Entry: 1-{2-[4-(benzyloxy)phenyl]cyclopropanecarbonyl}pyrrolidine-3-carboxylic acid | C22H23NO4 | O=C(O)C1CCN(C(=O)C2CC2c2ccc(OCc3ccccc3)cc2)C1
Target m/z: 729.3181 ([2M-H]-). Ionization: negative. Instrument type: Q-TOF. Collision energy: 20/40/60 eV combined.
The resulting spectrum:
364.1570 100 C22H22NO4-
320.1672 12 C21H22NO2-
174.0914 5 C11H12NO-
228.1032 5 C14H14NO2-
158.0388 4 C10H6O2-
132.0585 3 C9H8O-
CCS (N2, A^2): 268.3
